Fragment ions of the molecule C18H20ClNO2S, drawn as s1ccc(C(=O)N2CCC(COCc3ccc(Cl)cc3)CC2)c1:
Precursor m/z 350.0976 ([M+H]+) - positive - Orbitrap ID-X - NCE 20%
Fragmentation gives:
350.0975/0.263 234.9980/0.153 224.0740/0.039 142.0861/0.131 125.0151/1.000 110.9898/0.154
